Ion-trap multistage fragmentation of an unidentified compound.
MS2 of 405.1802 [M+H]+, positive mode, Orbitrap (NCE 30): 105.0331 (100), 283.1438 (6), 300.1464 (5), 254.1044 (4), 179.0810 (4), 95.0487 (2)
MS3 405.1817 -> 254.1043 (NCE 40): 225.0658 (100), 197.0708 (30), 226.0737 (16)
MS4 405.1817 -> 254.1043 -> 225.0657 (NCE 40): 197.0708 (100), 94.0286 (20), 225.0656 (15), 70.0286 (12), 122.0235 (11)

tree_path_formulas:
C24H25N2O4+ -(C9H11O2)-> C15H14N2O2+ -(C2H5)-> C13H9N2O2+
What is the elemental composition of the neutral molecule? C24H24N2O4
Canonical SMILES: CCOc1cc(NC(=O)c2ccccc2)c(OCC)cc1NC(=O)c1ccccc1
